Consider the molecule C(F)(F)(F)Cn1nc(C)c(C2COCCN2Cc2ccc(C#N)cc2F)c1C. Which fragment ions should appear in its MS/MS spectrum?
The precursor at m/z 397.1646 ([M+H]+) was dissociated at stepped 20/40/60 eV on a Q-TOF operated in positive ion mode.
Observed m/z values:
high (over 30%): 134.040 [C8H5FN+],177.083,205.094 [C9H12F3N2+],221.091 [C9H12F3N2O+],397.165 [C19H21F4N4O+]
low (up to 5%): 107.027,124.039,148.057,149.047,149.054,151.056 [C9H8FO+],160.057,178.073 [C7H9F3N2+],191.075,192.081 [C11H11FNO+]
CCS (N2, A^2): 177.8
